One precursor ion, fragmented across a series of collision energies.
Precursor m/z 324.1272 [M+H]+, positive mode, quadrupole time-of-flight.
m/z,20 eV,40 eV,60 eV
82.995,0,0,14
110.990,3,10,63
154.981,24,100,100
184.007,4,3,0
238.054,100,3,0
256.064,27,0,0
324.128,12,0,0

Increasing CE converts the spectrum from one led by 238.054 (C11H12NO3S+) to one led by 154.981 (C6H3O3S+).
{"fragments": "256.064 C11H14NO4S+; 238.054 C11H12NO3S+; 154.981 C6H3O3S+; 110.990 C5H3OS+; 82.995 C4H3S+", "formula": "C16H21NO4S", "smiles": "O=C(O)c1ccc(C(=O)N2CCC(OC3CCCC3)CC2)s1"}
